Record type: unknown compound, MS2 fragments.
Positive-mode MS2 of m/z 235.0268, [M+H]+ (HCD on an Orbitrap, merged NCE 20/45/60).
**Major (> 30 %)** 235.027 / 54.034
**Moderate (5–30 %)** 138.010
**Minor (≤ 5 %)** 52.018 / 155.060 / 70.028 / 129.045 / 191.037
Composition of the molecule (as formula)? C11H7ClN2O2
Annotated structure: O=C(O)c1cnc(-c2ccccc2Cl)nc1
Compound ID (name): 2-(2-CHLOROPHENYL)PYRIMIDINE-5-CARBOXYLIC ACID
